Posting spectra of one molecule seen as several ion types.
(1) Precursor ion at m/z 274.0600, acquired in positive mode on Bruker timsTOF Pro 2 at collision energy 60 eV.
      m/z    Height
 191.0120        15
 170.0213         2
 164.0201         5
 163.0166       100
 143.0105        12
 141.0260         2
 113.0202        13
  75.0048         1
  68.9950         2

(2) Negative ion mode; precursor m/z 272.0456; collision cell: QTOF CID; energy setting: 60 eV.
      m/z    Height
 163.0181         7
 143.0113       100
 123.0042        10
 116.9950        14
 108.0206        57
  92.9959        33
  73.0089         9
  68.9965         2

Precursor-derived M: 273.0527 from 274.0600 as [M+H]+, 273.0529 from 272.0456 as [M-H]-.
1. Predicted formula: C11H7F4N3O
2. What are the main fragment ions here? from the [M+H]+ precursor, 191.0120 C8H3F4O+; 163.0166 C7H3F4+; 143.0105 C7H2F3+
3. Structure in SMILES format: O=C(Nc1cc[nH]n1)c1cccc(C(F)(F)F)c1F
